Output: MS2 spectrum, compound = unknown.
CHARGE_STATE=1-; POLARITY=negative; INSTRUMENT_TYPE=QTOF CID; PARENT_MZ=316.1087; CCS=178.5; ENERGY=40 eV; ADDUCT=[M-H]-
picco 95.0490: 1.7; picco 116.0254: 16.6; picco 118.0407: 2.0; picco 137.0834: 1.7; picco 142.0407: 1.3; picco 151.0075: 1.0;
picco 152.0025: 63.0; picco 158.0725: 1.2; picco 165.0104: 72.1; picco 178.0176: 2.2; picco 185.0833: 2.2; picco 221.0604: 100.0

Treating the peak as [M-H]- leaves a neutral of 316.1087 + 1.0073 = 317.1160 Da.
Of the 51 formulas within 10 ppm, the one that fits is C14H16ClN7 (+1.3 ppm, RDBE 10).
Formulas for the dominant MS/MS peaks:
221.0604 C10H10ClN4-, loss of C4H5N3
165.0104 C7H4ClN3-, loss of C7H11N4
152.0025 C6H3ClN3-, loss of C8H12N4
116.0254 C6H2N3-, loss of C8H13ClN4
Assign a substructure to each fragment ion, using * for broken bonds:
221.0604 *N1CCN(c2ncc(C#N)cc2Cl)CC1
152.0025 *N(*)c1ncc(C#N)cc1Cl
Taken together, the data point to C1CN(Cc2n[nH]c(C)n2)CCN1c1ncc(C#N)cc1Cl (C14H16ClN7).
